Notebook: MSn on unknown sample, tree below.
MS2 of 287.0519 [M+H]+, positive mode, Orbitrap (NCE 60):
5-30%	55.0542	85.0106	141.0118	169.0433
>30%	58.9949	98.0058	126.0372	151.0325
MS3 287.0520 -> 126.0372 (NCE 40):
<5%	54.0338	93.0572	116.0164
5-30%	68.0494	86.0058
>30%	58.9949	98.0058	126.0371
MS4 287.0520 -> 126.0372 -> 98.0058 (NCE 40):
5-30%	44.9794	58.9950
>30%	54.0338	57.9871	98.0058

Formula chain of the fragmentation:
C11H15N2O3S2+ -(C5H7NO3S)-> C6H8NS+ -(C2H4)-> C4H4NS+
Q: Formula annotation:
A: C11H14N2O3S2
Q: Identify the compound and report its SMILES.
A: O=C(NS(=O)(=O)C1CCC1)c1cnc(C2CC2)s1
